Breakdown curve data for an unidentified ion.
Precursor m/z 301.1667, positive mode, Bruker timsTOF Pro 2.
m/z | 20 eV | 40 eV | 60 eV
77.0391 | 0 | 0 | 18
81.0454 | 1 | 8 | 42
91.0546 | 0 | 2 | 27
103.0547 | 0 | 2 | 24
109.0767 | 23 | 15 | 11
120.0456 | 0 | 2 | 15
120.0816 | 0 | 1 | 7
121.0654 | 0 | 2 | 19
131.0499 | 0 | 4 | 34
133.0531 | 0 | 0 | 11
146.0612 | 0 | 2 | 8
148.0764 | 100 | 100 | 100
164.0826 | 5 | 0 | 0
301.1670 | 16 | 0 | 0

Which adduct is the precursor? [M+H]+
Note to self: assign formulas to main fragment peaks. 148.0764 C9H10NO+; 133.0531 C6H5N4+; 131.0499 C9H7O+; 121.0654 C8H9O+; 120.0456 C7H6NO+; 109.0767 C6H9N2+; 103.0547 C8H7+; 91.0546 C7H7+
Based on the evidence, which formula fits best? C16H20N4O2
2D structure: C1(C(=O)NCc2ccnn2CC)NCCOc2ccccc21
